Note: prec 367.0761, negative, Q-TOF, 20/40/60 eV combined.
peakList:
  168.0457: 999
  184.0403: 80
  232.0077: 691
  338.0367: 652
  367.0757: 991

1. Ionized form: [M-H]-
2. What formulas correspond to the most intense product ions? 338.0367 C17H10N2O4S-, 232.0077 C11H6NO3S-, 168.0457 C11H6NO-
3. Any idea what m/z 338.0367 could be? C17H10N2O4S-
4. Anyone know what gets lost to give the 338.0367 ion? C2H5
5. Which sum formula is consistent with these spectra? C19H16N2O4S
6. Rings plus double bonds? 13
7. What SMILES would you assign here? CCOc1ccc(NS(=O)(=O)c2ccc3c4c(cccc24)C(=O)N3)cc1
